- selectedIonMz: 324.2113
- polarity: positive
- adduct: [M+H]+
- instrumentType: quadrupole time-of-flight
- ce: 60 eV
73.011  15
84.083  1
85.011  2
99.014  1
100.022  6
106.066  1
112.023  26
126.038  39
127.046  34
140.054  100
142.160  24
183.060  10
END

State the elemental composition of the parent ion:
C17H30N3OS+
Fragmentation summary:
183.060 C8H11N2OS+, 142.160 C9H20N+, 140.054 C7H10NS+, 127.046 C6H9NS+, 126.038 C6H8NS+, 112.023 C5H6NS+, 100.022 C4H6NS+
Any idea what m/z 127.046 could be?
C6H9NS+
How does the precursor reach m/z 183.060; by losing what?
C9H19N
Elemental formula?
C17H29N3OS
Index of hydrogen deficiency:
5
Common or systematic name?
4-tert-butyl-N-[2-(5-methyl-1,3-thiazol-2-yl)propyl]piperidine-1-carboxamide
Structure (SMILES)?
Cc1cnc(C(C)CNC(=O)N2CCC(C(C)(C)C)CC2)s1
